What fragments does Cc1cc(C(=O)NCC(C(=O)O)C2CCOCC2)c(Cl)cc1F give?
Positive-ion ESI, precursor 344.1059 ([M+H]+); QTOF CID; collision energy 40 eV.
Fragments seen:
strong (>30%): 171.0020 [C8H5ClFO+] 95.0499
medium (5-30%): 143.0071 [C7H5ClF+]
weak (<5%): 139.0765 97.0655 [C6H9O+] 93.0709 95.0867 [C7H11+]
